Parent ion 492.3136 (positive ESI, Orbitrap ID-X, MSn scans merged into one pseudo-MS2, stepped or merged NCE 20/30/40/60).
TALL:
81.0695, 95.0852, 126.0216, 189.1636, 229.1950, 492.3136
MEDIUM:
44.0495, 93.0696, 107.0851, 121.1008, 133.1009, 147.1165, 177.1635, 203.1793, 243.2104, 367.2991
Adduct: [M+H-2H2O]+. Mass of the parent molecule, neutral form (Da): 527.3281. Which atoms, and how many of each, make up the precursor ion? C28H46NO4S+. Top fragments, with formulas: 229.1950 C17H25+; 189.1636 C14H21+; 126.0216 C2H8NO3S+; 95.0852 C7H11+; 81.0695 C6H9+. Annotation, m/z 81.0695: C6H9+. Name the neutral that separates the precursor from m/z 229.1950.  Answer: C11H21NO4S. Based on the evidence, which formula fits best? C28H49NO6S. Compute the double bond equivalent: 5. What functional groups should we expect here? amide, alcohol, sulfonic acid, steroid-type tetracycle. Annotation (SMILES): N(CCS(=O)(=O)O)C(=O)CCC(C)C1CCC2C3C(O)C(CC)C4CC(O)CCC4(C)C3CCC12C. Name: Tauro-Obeticholic acid.
